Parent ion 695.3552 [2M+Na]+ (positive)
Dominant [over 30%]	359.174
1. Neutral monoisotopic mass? 336.1838
2. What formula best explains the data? C21H24N2O2
3. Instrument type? Bruker timsTOF Pro 2
4. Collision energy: 40 eV
5. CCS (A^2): 267.7
